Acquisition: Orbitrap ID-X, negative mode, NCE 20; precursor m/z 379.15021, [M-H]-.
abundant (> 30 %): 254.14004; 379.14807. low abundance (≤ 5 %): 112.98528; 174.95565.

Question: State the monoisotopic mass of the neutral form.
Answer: 380.1572
Question: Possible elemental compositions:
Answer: C17H19F3N6O (+0.6 ppm), C15H29F4O2PS (+3.4 ppm), C11H24N8O5S (-4.1 ppm); 52 CHNOPSFCl formulas within 5 ppm
Question: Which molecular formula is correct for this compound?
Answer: C17H19F3N6O
Question: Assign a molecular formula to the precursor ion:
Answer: C17H18F3N6O-
Question: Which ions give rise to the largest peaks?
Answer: 254.14004 C14H16N5-
Question: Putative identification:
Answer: Upadacitinib
Question: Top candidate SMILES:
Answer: CCC1CN(C(=O)NCC(F)(F)F)CC1c1cnc2cnc3[nH]ccc3n12
